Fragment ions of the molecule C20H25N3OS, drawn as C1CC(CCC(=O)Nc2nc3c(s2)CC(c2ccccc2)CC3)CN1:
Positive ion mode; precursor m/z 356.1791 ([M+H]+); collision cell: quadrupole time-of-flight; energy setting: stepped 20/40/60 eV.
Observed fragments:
WEAK (below 5%): 356.180 [C20H26N3OS+]
MEDIUM (5-30%): 82.066 [C5H8N+],126.092 [C7H12NO+],127.033 [C5H7N2S+]
STRONG (above 30% of base peak): 231.096 [C13H15N2S+]
